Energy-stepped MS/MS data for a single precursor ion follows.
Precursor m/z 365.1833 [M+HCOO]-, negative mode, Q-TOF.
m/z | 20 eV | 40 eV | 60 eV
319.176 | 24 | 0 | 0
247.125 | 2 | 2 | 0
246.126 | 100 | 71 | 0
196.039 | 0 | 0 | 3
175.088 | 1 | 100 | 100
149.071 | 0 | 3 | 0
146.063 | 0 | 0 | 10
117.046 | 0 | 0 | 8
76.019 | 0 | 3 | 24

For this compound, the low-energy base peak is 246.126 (C13H16N3O2-) and the high-energy base peak is 175.088 (C10H11N2O-).
Q: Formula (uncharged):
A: C16H24N4O3
Q: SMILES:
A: CCNC(=O)c1ccc(N2CCCC(O)(CC(=O)NC)C2)nc1
Q: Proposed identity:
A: N-ethyl-6-{3-hydroxy-3-[(methylcarbamoyl)methyl]piperidin-1-yl}pyridine-3-carboxamide
